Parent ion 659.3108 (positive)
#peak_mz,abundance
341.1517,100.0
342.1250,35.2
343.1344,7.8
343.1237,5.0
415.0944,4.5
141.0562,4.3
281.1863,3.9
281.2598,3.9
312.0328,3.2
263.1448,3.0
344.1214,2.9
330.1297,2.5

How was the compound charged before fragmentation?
[2M+Na]+
Anyone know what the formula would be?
C14H26N2O4S
How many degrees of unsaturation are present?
3
Predicted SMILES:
CCC(=O)N1CCCN(S(=O)(=O)CC2CCOCC2)CC1
Instrument:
Bruker timsTOF Pro 2
Collision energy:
60 eV
Collision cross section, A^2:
237.3
